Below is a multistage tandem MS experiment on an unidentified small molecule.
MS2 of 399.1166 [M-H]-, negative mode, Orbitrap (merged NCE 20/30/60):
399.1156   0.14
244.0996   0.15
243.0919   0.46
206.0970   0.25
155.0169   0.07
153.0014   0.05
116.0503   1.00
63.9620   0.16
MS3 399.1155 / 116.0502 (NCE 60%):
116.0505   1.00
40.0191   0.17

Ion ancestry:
C24H19N2O2S-, minus C16H13NO2S gives C8H6N-
Q: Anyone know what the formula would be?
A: C24H20N2O2S
Q: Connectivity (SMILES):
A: O=S(=O)(Cc1ccccc1)N1C=Cc2ccccc2C1c1c[nH]c2ccccc12
Q: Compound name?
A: IBR2
